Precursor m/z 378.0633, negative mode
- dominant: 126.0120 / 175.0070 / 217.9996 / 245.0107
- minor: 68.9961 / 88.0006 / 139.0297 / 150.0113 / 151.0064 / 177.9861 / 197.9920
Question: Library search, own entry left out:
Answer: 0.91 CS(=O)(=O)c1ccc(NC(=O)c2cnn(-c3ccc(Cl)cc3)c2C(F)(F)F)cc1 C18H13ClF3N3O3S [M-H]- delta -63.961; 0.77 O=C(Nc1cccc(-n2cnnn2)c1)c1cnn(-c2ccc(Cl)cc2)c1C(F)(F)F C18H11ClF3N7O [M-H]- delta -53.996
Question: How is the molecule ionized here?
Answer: [M-H]-
Question: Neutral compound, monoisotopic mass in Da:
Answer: 379.0699
Question: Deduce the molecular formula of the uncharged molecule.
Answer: C18H13ClF3N3O
Question: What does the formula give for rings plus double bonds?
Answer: 12
Question: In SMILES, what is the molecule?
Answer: Cc1ccccc1NC(=O)c1cnn(-c2ccc(Cl)cc2)c1C(F)(F)F
Question: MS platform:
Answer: Bruker timsTOF Pro 2
Question: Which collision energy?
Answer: 40 eV
Question: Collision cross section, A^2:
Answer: 189.0
